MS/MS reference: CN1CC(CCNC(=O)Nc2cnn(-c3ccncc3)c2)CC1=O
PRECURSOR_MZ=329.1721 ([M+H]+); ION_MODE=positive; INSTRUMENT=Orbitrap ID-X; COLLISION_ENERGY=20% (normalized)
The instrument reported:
mz: 112.076,126.091,143.118,161.082,169.097,187.061,329.172
relative abundance: 37,36,155,414,200,507,999
